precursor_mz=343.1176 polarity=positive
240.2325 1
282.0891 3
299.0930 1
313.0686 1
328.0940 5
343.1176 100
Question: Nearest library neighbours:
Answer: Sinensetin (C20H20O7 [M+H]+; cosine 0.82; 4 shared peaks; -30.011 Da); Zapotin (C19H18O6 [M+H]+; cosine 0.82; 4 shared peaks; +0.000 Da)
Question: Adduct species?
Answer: [M+H]+
Question: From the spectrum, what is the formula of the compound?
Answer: C19H18O6
Question: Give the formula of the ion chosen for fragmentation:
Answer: C19H19O6+
Question: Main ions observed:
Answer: 328.0940 C18H16O6+; 282.0891 C17H14O4+
Question: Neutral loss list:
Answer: CH3 (a methyl radical) to 328.0940
Question: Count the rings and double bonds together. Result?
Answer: 11
Question: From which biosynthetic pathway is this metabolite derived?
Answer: Shikimates and Phenylpropanoids > Flavonoids
Question: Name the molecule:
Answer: Scutellarein tetramethyl ether
Question: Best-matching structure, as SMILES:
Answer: COc1ccc(-c2cc(=O)c3c(OC)c(OC)c(OC)cc3o2)cc1
Question: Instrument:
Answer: Orbitrap ID-X
Question: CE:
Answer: NCE 20
